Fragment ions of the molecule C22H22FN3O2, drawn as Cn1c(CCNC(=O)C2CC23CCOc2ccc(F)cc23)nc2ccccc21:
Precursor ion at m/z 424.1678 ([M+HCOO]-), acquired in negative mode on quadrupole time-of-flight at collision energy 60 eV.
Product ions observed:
m/e & height & ion \\
124.032 & 2.4 &  \\
130.053 & 5.8 &  \\
143.060 & 5.6 & C9H7N2- \\
145.077 & 8.7 & C9H9N2- \\
145.079 & 2.9 &  \\
175.056 & 9.0 &  \\
177.073 & 100.0 & C11H10FO- \\
Ion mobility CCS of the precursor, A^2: 198.8
